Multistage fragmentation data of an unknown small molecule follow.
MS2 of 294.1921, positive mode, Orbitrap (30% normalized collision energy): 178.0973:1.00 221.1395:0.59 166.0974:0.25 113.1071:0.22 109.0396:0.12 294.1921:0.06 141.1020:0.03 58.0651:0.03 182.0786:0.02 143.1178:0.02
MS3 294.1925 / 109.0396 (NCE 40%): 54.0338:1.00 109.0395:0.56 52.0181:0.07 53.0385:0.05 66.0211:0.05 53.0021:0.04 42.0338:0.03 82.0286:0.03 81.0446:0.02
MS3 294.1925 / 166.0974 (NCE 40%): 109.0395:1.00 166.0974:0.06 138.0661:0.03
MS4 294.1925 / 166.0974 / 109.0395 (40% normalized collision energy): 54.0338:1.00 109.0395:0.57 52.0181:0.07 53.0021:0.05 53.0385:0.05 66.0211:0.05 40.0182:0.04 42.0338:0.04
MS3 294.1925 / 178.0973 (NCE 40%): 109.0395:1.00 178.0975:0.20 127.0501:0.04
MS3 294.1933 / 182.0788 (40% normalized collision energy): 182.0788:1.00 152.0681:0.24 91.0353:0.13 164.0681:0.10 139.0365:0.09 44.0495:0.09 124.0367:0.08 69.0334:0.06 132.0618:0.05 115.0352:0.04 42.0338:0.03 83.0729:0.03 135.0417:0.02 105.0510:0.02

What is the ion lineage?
C14H24N5O2+, minus C9H19N3O gives C5H5N2O+
C14H24N5O2+, minus C6H12N2O gives C8H12N3O+, minus C3H7N gives C5H5N2O+
C14H24N5O2+, minus C5H12N2O gives C9H12N3O+
- State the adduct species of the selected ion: [M+H]+
- Deduce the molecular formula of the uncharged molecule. C14H23N5O2
- Compound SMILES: CCNC(=O)CN1CCCN(C(=O)c2ccnn2C)CC1
